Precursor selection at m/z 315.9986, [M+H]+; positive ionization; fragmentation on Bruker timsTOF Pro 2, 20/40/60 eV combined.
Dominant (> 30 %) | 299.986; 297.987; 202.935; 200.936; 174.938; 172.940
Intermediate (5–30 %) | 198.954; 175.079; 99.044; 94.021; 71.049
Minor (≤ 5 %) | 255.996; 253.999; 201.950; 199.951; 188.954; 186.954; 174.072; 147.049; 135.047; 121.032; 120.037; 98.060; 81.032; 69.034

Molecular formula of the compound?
C12H11BrFNO3
Molecular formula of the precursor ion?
C12H12BrFNO3+
Can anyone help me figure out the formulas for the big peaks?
297.987 C12H10BrFNO2+, 200.936 C7H3BrFO+, 172.940 C6H3BrF+, 99.044 C5H7O2+, 94.021 C6H3F+
Losses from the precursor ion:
H2O (water) to 297.987
Structure, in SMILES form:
O=C(NC1CC(C(=O)O)C1)c1cc(F)cc(Br)c1
